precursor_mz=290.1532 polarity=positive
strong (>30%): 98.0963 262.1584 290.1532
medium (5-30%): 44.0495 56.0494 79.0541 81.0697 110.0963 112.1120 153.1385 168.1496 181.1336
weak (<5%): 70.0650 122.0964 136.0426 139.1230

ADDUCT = [M+H]+
FORMULA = C12H23N3O3S
NEUTRAL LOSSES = CO (carbon monoxide) to 262.1584
SMILES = C1CCCC2NC(=O)CN(CCNS(=O)(=O)CC)C12
INSTRUMENT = Orbitrap ID-X
COLLISION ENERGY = stepped or merged NCE 20/30/60
